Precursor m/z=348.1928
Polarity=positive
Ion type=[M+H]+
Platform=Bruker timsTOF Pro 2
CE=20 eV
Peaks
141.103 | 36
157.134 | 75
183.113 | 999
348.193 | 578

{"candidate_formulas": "C19H21N7 (-0.9 ppm), C18H25N3O4 (+2.9 ppm), C15H26F5NO2 (-8.2 ppm); 35 CHNOPSFCl formulas within 10 ppm", "formula": "C18H25N3O4", "precursor_ion": "C18H26N3O4+", "rdbe": "8", "smiles": "CC(=O)NCC1CCN(C(=O)NCC2COc3ccccc3O2)CC1"}
